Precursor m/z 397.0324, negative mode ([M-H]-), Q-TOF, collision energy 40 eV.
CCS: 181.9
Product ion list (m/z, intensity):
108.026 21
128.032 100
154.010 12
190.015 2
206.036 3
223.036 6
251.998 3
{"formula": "C18H14Cl2F2N2O2", "smiles": "O=C(Nc1cc(F)ccc1F)C1CCCN1C(=O)c1cc(Cl)ccc1Cl"}
